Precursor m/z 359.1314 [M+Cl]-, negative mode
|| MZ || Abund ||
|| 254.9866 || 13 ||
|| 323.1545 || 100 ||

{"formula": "C15H24N4O2S", "fragments": "323.1545 C15H23N4O2S-", "smiles": "O=S(=O)(NC1CCNC12CCC2)c1ccnn1CC1CCC1", "instrument": "Orbitrap ID-X", "collision_energy": "20% (normalized)"}
